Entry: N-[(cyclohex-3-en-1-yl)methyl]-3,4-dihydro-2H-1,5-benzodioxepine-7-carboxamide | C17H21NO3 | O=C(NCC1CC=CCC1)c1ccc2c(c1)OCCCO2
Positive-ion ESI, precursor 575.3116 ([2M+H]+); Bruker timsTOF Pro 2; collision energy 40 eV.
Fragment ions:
288.162 100 C17H22NO3+
194.083 4
177.055 40 C10H9O3+
109.027 3 C6H5O2+
